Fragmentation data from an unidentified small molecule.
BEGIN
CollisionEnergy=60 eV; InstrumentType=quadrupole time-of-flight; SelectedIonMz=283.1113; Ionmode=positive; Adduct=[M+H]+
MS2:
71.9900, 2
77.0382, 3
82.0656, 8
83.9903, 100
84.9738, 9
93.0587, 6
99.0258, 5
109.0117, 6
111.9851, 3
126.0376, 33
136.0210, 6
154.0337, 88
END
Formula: C13H18N2O3S
Enter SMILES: CC(C)c1nc(C(=O)N(CC(=O)O)CC2CC2)cs1
Any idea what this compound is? 2-[N-(cyclopropylmethyl)-1-[2-(propan-2-yl)-1,3-thiazol-4-yl]formamido]acetic acid
